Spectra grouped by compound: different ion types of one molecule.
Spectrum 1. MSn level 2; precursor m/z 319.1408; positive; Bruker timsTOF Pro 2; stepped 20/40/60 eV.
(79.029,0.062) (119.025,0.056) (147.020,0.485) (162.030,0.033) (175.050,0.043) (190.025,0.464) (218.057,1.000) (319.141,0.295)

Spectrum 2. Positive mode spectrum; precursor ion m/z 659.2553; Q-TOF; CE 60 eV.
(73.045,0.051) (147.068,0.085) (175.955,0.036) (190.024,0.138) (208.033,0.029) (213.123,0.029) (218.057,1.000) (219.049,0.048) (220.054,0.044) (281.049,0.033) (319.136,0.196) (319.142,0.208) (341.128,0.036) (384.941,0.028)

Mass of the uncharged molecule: 318.1335 from 319.1408 as [M+H]+; 318.1330 from 659.2553 as [2M+Na]+.
Formula: C15H18N4O4
Which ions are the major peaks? from the [M+H]+ precursor, 218.057 C10H8N3O3+, 190.025 C8H4N3O3+, 175.050 C9H7N2O2+, 162.030 C7H4N3O2+, 147.020 C7H3N2O2+
Write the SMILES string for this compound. CCn1c(=O)[nH]c(=O)c2cc(C(=O)NCC3CCOC3)cnc21
Compound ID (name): 1-ethyl-2,4-dioxo-N-[(oxolan-3-yl)methyl]-1H,2H,3H,4H-pyrido[2,3-d]pyrimidine-6-carboxamide
